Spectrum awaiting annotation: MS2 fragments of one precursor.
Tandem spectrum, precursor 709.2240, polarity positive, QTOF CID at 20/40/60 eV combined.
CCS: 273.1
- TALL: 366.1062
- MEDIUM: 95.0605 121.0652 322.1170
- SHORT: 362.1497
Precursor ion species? [2M+Na]+
Formula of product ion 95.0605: C5H7N2+
Predicted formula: C17H17N3O5
What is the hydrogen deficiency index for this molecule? 11
Please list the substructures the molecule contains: ester, methoxy, benzene ring, pyrazole
Annotated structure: COc1ccc(OC)c(-c2cc(C(=O)OCc3cnn(C)c3)no2)c1
